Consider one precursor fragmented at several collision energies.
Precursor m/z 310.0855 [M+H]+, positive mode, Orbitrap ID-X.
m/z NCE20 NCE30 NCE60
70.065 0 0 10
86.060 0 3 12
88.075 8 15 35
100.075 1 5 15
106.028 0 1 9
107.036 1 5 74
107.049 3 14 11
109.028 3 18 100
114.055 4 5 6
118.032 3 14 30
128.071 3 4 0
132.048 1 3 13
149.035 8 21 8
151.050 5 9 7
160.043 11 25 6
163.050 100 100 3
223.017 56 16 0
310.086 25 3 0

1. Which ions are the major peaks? 223.017 C9H7N2O3S+; 160.043 C6H10NO2S+; 149.035 C7H5N2O2+; 132.048 C5H10NOS+; 118.032 C4H8NOS+; 109.028 C6H5O2+; 100.075 C5H10NO+; 88.075 C4H10NO+
2. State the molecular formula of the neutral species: C13H15N3O4S
3. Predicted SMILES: Cc1occc1-c1nnc(SCC(=O)N2CCOCC2)o1
